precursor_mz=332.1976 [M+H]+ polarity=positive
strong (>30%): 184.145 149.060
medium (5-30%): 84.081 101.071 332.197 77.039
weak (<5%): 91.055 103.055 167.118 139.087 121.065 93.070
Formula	C18H25N3O3
Smiles	CCc1ccc(O)c(C(=O)N2CCC(N3CCCNC3=O)CC2)c1
Instrument	Bruker timsTOF Pro 2
Collision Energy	stepped 20/40/60 eV
Ccs	178.7
